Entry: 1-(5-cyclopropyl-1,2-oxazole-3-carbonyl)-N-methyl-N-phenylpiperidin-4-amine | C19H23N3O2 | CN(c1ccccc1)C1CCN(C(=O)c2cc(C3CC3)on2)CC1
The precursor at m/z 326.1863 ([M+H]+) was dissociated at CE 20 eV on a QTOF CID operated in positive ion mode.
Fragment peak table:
[67.0545,0.02]
[69.0337,0.03]
[84.0807,0.04]
[108.0812,0.15]
[110.0603,0.15]
[120.0812,0.18]
[136.0399,0.03]
[153.0659,0.05]
[165.0663,0.45]
[191.1181,0.04]
[219.1137,1.00]
[326.1871,0.98]
